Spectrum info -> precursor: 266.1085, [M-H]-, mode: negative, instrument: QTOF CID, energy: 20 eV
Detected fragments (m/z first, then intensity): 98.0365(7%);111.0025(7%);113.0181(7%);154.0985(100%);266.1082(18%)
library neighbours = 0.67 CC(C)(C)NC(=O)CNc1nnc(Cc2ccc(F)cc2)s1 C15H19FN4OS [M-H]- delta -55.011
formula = C11H17N5OS
precursor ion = C11H16N5OS-
groups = amide; imidazole
smiles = Cc1cn2nc(NCC(=O)NC(C)(C)C)sc2n1
